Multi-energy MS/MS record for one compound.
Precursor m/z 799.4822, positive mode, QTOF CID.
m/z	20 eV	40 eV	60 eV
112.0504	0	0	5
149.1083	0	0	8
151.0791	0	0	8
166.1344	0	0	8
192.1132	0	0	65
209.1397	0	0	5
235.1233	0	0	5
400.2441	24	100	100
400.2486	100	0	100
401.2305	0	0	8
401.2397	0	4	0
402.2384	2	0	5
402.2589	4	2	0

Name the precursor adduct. [2M+H]+. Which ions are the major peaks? 192.1132 C10H14N3O+. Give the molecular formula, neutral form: C20H29N7O2. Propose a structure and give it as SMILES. CN(C)c1ccc(CCNC(=O)N2CCC(C3CC3)C2c2n[nH]c(=O)n2C)cn1.
